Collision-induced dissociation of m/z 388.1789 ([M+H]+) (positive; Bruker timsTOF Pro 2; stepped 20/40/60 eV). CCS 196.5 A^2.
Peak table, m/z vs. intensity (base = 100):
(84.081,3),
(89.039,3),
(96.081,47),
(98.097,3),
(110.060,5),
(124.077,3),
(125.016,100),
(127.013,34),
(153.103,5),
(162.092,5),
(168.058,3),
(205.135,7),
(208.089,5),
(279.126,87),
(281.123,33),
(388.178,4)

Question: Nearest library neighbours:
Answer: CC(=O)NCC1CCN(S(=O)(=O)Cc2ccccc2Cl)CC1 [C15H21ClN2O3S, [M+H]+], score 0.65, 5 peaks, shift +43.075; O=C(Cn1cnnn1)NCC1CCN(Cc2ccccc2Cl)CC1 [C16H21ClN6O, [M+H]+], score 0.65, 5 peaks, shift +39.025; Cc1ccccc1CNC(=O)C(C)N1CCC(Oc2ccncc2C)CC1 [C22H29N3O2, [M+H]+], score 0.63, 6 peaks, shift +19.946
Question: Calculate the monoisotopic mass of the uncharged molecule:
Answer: 387.1714
Question: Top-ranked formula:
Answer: C21H26ClN3O2
Question: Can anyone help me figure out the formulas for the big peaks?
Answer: 279.126 C15H20ClN2O+, 153.103 C8H13N2O+, 125.016 C7H6Cl+, 110.060 C6H8NO+, 96.081 C6H10N+
Question: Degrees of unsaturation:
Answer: 10
Question: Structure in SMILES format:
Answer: Cc1cnccc1OC1CCN(CC(=O)N(C)Cc2ccc(Cl)cc2)CC1
